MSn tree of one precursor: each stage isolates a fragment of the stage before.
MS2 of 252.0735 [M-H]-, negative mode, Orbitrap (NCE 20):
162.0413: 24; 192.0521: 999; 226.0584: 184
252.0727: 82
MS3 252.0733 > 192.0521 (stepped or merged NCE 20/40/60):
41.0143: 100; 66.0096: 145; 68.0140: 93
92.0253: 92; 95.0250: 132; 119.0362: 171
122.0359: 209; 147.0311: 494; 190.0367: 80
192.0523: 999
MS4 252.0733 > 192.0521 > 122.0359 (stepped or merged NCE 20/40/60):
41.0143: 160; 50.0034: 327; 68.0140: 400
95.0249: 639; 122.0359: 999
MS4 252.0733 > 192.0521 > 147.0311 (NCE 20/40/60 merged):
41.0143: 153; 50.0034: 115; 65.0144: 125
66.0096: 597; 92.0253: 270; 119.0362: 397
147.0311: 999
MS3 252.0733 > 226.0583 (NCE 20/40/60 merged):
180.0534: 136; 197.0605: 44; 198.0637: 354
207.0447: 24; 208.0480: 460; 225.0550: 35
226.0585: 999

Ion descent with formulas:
C9H10N5O4- -(C2H4O2)-> C7H6N5O2- -(CH3NO)-> C6H3N4O-
C9H10N5O4- -(C2H2)-> C7H8N5O4-
1. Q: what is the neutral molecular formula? C9H11N5O4
2. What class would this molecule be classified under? Pteridines and derivatives / Pterins and derivatives
3. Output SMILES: Nc1nc(=O)c2nc(C(O)C(O)CO)cnc2[nH]1
4. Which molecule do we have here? neopterin
